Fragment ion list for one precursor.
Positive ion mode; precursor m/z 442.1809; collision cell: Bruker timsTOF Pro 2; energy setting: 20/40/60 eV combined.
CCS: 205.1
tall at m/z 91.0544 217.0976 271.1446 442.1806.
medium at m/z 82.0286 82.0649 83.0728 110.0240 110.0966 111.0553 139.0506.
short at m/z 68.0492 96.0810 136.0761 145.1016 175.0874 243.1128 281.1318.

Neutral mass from [M+H]+: 442.1809 - 1.0073 = 441.1736 Da.
Even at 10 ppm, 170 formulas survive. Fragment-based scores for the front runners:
C18H22F3N7O3 0.0 ppm, 100%
C20H28FN3O5S +0.6 ppm, 100%
C19H26F2N5O3P -1.2 ppm, 100%
C16H27N9O2S2 +1.6 ppm, 100%
C23H27N3O4S +3.2 ppm, 100%
Coverage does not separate C23H27N3O4S from C18H22F3N7O3; the formula is C23H27N3O4S (+3.2 ppm, RDBE 12).
My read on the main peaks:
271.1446 C16H19N2O2+, loss of C7H9NO2S
217.0976 C12H13N2O2+, loss of C11H15NO2S
139.0506 C6H7N2O2+, loss of C17H21NO2S
111.0553 C5H7N2O+, loss of C18H21NO3S
110.0966 C7H12N+, loss of C16H16N2O4S
91.0544 C7H7+, loss of C16H21N3O4S; benzyl/tropylium
83.0728 C5H9N+, loss of C18H19N2O4S
82.0649 C5H8N+, loss of C18H20N2O4S
82.0286 C4H4NO+, loss of C19H24N2O3S
Structure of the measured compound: N-[1-(1-benzyl-2,5-dioxopyrrolidin-3-yl)piperidin-4-yl]-3-methylbenzene-1-sulfonamide, C23H27N3O4S, Cc1cccc(S(=O)(=O)NC2CCN(C3CC(=O)N(Cc4ccccc4)C3=O)CC2)c1.
